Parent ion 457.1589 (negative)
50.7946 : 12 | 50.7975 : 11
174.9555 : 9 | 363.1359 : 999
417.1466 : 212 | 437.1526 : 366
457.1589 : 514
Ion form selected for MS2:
[M-H]-
Write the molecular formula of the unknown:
C22H21F3N6O2
MS2 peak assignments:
437.1526 C22H19F2N6O2-; 417.1466 C22H18FN6O2-
What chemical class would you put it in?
Benzenoids > Benzene and substituted derivatives > Anilides
Output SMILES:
C=CC(=O)Nc1cc(C)ccc1Nc1nc(Nc2cc(OC)ncc2C)ncc1C(F)(F)F
Which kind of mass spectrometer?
Orbitrap ID-X
Which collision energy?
NCE 20
